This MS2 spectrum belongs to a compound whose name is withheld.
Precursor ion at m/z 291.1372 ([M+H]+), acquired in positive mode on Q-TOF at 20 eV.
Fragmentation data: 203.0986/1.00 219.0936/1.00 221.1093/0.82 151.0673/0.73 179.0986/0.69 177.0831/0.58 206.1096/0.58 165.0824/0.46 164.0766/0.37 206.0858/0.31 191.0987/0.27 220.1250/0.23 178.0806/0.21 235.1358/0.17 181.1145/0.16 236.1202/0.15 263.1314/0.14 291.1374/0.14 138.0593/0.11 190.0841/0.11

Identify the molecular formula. C13H15FN6O
Give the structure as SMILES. CN1CCCN(C(=O)Cn2cnnn2)c2ccc(F)cc21
What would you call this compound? 1-(7-fluoro-5-methyl-2,3,4,5-tetrahydro-1H-1,5-benzodiazepin-1-yl)-2-(1H-1,2,3,4-tetrazol-1-yl)ethan-1-one
